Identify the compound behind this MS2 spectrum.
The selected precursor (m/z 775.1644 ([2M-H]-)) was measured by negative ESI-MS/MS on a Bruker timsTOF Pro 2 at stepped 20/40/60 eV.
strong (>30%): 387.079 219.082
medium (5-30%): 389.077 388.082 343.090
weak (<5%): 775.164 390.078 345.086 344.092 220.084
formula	C16H21ClN2O5S
groups	carboxylic acid; tertiary amine; sulfonamide; benzene ring; morpholine; aryl chloride
smiles	Cc1c(Cl)cc(C(=O)O)cc1S(=O)(=O)NCC1(N2CCOCC2)CC1
